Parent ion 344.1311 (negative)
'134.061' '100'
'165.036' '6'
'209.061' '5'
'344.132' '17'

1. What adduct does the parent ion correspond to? [M-H]-
2. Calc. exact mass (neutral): 345.1376
3. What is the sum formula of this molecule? C19H20FNO4
4. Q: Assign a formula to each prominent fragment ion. 209.061 C11H10FO3-; 165.036 C9H6FO2-; 134.061 C8H8NO-
5. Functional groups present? ester; amide; phenol; methoxy; benzene ring; aryl fluoride
6. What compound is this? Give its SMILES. COC(=O)C(CNC(=O)c1ccccc1C)Cc1ccc(O)c(F)c1
7. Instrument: Bruker timsTOF Pro 2
8. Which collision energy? 20 eV
9. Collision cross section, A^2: 182.5
